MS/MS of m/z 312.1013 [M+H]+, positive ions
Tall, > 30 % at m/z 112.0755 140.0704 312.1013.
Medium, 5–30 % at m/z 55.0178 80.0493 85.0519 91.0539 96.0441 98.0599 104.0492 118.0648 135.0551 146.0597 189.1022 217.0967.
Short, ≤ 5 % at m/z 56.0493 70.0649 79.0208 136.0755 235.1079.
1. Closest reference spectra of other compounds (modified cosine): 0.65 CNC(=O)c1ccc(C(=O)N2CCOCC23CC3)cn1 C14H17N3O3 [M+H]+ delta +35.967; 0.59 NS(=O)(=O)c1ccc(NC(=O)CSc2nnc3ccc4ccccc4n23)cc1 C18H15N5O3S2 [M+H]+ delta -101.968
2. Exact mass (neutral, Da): 311.0940
3. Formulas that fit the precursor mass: C7H16F3N3O7 (0.0 ppm), C13H17N3O4S (+0.1 ppm), C14H13N7S (-4.1 ppm); 22 CHNOPSFCl formulas within 5 ppm
4. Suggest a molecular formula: C13H17N3O4S
5. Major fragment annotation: 189.1022 C11H13N2O+, 140.0704 C7H10NO2+, 135.0551 C7H7N2O+, 112.0755 C6H10NO+, 98.0599 C5H8NO+, 85.0519 C4H7NO+, 80.0493 C5H6N+, 55.0178 C3H3O+
6. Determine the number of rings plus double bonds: 7
7. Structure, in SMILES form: C1OCCN(C(=O)c2ccc(S(=O)(=O)NC)nc2)C12CC2
8. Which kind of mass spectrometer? Orbitrap ID-X, MSn scans merged into one pseudo-MS2
9. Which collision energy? stepped or merged NCE 20/40/45/60
